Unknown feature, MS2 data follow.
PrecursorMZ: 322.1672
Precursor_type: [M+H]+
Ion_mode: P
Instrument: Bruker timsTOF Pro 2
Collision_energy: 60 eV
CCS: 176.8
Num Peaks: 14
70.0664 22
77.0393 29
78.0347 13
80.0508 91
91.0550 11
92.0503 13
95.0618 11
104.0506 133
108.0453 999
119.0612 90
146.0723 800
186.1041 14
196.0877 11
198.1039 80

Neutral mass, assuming [M+H]+: 322.1672 - 1.0073 = 321.1599 Da.
Candidates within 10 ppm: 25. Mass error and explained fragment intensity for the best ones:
C15H20FN5O2 -0.6 ppm, 100%
C16H24N3O2P -2.1 ppm, 100%
C17H24ClN3O -2.7 ppm, 100%
C18H19N5O +3.0 ppm, 100%
Tie-break: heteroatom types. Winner C18H19N5O (+3.0 ppm, RDBE 12); runner-up C15H20FN5O2 needs more element kinds.
MS2 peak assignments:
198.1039 C12H12N3+, loss of C6H8N2O
146.0723 C8H8N3+, loss of C10H12N2O
119.0612 C7H7N2+, loss of C11H13N3O
108.0453 C6H6NO+, loss of C12H14N4
80.0508 C5H6N+, loss of C13H14N4O
Fragment-to-structure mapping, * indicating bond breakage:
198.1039 *CCCC(*)c1nc(-c2ccccc2)n[nH]1
146.0723 *c1nc(-c2ccccc2)n[nH]1
108.0453 *C(=O)c1cc[nH]c1C
80.0508 *c1cc[nH]c1C
What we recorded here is 5-[1-(2-methyl-1H-pyrrole-3-carbonyl)pyrrolidin-2-yl]-3-phenyl-1H-1,2,4-triazole, with formula C18H19N5O and SMILES Cc1[nH]ccc1C(=O)N1CCCC1c1nc(-c2ccccc2)n[nH]1.
Isomers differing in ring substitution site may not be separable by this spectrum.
